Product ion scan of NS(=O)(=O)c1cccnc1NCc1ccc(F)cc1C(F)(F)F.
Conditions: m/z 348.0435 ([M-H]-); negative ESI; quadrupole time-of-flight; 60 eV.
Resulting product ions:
68.996: 0.06
77.966: 0.27
79.983: 0.11
91.030: 0.21
93.047: 1.00
96.999: 0.10
103.000: 0.05
107.048: 0.05
107.052: 0.06
118.041: 0.65
123.006: 0.37
143.011: 0.63
157.009: 0.14
163.018: 0.96
182.003: 0.47
CCS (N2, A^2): 169.7
